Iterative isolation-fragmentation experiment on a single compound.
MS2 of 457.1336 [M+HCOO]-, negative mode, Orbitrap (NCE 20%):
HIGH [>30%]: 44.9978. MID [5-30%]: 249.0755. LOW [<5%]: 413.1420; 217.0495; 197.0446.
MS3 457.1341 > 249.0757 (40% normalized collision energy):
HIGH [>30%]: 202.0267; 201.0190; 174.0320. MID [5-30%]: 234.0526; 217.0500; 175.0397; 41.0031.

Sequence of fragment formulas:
C20H25O12- -(C7H12O7)-> C13H13O5-
1. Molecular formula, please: C19H24O10
2. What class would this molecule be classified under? Organooxygen compounds / Carbohydrates and carbohydrate conjugates
3. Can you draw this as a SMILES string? COC(=O)CCc1cc2ccoc2c(OC)c1OC1OC(CO)C(O)C(O)C1O
4. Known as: Cnidioside B methyl ester
